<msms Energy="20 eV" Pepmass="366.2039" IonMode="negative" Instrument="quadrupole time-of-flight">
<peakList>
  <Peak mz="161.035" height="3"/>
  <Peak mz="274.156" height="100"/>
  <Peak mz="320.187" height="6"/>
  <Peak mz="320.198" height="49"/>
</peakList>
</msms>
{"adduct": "[M+HCOO]-", "formula": "C17H27N3O3", "neutral_losses": "CH2O2 (formic acid from the adduct) to 320.198", "name": "N-[(3-ethoxy-1-hydroxy-2,2-dimethylcyclobutyl)methyl]-4H,5H,6H,7H-pyrazolo[1,5-a]pyridine-3-carboxamide", "smiles": "CCOC1CC(O)(CNC(=O)c2cnn3c2CCCC3)C1(C)C"}
